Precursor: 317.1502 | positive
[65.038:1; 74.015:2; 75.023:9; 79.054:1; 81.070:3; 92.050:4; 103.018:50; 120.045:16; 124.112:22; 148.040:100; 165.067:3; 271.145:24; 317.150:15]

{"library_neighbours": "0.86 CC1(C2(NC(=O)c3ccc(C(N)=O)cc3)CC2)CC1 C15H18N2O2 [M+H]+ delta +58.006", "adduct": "[M+H]+", "formula": "C17H20N2O4", "fragments": "271.145 C16H19N2O2+, 148.040 C8H6NO2+, 103.018 C7H3O+", "smiles": "NC(=O)c1ccc(C(=O)N2C(C(=O)O)CC3CCCCC32)cc1", "instrument": "Bruker timsTOF Pro 2", "collision_energy": "20/40/60 eV combined", "ccs": "176.0"}
